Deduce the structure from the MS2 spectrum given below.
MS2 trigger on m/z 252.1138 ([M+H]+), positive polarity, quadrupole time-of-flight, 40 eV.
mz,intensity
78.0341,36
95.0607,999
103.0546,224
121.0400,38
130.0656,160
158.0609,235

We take [M+H]+, so the intact neutral weighs 252.1138 - 1.0073 = 251.1065 Da.
The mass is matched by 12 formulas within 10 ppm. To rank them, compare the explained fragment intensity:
C12H14FN3O2 -1.9 ppm, 100%
C15H13N3O +2.6 ppm, 100%
C7H15ClFN7 +1.5 ppm, 98%
C8H10FN9 +8.8 ppm, 84%
Parsimony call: C15H13N3O (+2.6 ppm, RDBE 11) beats C12H14FN3O2, which covers the fragments equally but needs more heteroatom kinds.
Sub-formulas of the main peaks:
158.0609 C10H8NO+, loss of C5H6N2
130.0656 C9H8N+, loss of C6H6N2O
121.0400 C6H5N2O+, loss of C9H9N
95.0607 C5H7N2+, loss of C10H7NO
78.0341 C5H4N+, loss of C10H10N2O
Each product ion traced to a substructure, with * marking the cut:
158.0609 *C(=O)c1cc2ccc(C)cc2[nH]1
130.0656 *c1cc2ccc(C)cc2[nH]1
121.0400 *C(=O)Nc1ccncc1
95.0607 *Nc1ccncc1
Everything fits Cc1ccc2cc(C(=O)Nc3ccncc3)[nH]c2c1, a C15H13N3O molecule.
